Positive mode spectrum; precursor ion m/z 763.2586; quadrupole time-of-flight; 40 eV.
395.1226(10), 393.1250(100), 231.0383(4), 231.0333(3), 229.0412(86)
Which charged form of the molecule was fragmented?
[2M+Na]+
Give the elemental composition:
C20H22N2O3S
Ion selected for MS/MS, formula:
C40H44N4NaO6S2+
Structural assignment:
CCC(C(=O)OC(C)c1nc2sc(C)c(C)c2c(=O)[nH]1)c1ccccc1
